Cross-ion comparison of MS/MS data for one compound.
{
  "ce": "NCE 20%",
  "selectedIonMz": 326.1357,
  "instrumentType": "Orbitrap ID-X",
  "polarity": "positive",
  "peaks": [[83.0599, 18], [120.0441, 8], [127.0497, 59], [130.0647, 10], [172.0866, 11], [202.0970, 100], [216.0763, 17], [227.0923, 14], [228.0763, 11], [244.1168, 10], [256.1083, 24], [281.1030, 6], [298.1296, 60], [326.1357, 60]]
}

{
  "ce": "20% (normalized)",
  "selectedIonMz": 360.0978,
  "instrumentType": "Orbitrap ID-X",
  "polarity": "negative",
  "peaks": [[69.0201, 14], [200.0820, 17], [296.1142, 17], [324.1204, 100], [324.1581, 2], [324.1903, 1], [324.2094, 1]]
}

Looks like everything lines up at 325.1284 from 326.1357 as [M+H]+; 325.1284 from 360.0978 as [M+Cl]- neutral.
Formula	C15H15N7O2
Fragments	from the [M+H]+ precursor, 256.1083 C14H14N3O2+, 228.0763 C12H10N3O2+, 216.0763 C11H10N3O2+, 202.0970 C11H12N3O+, 83.0599 C4H7N2+
Smiles	Cn1ccnc1C(=O)c1ccc(NC(=O)CCn2cnnn2)cc1
